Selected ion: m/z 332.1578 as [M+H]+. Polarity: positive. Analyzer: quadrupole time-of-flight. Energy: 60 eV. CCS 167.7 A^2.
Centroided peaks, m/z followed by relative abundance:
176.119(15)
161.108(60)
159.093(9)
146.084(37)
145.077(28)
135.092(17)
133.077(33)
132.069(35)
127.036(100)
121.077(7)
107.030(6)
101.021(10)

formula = C18H19F2N3O
smiles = Cc1ccnc(C2CCN(C(=O)Cc3ccc(F)c(F)c3)CC2)n1
